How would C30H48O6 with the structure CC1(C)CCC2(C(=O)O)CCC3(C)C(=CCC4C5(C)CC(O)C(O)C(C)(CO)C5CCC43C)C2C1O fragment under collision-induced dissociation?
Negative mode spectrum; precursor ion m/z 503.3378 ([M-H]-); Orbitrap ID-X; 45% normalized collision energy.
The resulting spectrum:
mz | 409.309 | 453.300 | 421.310 | 503.335 | 457.330 | 441.337
INTENSITY | 999 | 335 | 320 | 308 | 244 | 191
label | C28H41O2- | C29H41O4- | C29H41O2- | C30H47O6- | C29H45O4- | C29H45O3-
